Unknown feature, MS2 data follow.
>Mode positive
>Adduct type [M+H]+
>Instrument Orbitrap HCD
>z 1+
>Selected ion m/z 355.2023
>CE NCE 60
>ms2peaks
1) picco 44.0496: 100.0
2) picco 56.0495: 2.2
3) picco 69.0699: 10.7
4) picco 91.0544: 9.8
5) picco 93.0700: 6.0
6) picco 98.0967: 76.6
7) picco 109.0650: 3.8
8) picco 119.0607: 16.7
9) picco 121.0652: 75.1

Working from [M+H]+: M = 355.2023 - 1.0073 = 354.1950 Da.
The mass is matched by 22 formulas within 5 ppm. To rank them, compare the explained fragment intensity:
C14H26N8OS 0.0 ppm, 100%
C18H27FN2O4 -1.3 ppm, 100%
C21H26N2O3 +1.9 ppm, 100%
C16H27ClN6O +4.3 ppm, 100%
C15H27N6O2P +4.8 ppm, 100%
Candidate C21H26N2O3 preferred (+1.9 ppm, RDBE 10); candidates such as C14H26N8OS achieve the same coverage only with more heteroatom kinds.
The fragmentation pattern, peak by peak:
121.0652 C8H9O+, loss of C13H18N2O2
98.0967 C6H12N+, loss of C15H15NO3
91.0544 C7H7+, loss of C14H20N2O3; benzyl/tropylium
69.0699 C5H9+, loss of C16H18N2O3
44.0496 C2H6N+, loss of C19H21NO3
Possible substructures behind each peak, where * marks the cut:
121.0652 *Cc1ccccc1OC
98.0967 *CC1CCCN(*)C1
91.0544 *Cc1ccccc1*
Spectrum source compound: COc1ccccc1CC(=O)N1CCCC(COc2cccc(C)n2)C1, C21H26N2O3.
